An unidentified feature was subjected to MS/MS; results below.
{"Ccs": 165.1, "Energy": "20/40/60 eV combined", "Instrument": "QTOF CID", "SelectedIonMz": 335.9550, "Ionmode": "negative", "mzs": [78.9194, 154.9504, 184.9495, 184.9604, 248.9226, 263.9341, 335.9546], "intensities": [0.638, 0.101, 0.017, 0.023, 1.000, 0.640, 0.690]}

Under [M-H]-, neutral M equals 335.9550 + 1.0073 = 336.9623 Da.
The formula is C10H12BrNO5S (+1.0 ppm, RDBE 5).
Candidate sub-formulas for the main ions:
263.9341 C7H7BrNO3S-, loss of C3H4O2
248.9226 C7H6BrO3S-, loss of C3H5NO2
154.9504 C6H4Br-, loss of C4H7NO5S
78.9194 Br-, loss of C10H11NO5S; bromide
Compound: (2R)-2-(3-bromo-4-methoxybenzenesulfonamido)propanoic acid. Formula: C10H12BrNO5S. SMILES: COc1ccc(S(=O)(=O)NC(C)C(=O)O)cc1Br.
